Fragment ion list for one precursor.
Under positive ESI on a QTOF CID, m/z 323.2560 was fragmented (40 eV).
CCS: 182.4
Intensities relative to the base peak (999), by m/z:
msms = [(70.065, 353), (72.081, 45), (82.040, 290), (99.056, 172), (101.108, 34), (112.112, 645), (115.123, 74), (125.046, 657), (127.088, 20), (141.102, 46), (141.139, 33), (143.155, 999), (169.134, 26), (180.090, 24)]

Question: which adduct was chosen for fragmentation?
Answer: [M+H]+
Question: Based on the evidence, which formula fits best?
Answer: C16H30N6O
Question: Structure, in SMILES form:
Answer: CC(C)N1CCC(N(C)C(=O)NCc2ncnn2C(C)(C)C)C1
